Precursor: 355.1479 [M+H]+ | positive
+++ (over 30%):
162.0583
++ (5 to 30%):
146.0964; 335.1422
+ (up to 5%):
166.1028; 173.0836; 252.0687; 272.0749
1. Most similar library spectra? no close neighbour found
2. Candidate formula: C17H23FN2O3S
3. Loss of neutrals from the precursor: FH (hydrogen fluoride) to 335.1422
4. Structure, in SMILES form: CS(=O)(=O)N1CCCCC1C(=O)N1CCC(F)(c2ccccc2)C1
5. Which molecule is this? 2-(3-fluoro-3-phenylpyrrolidine-1-carbonyl)-1-methanesulfonylpiperidine
6. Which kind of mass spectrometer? Orbitrap ID-X
7. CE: NCE 20%
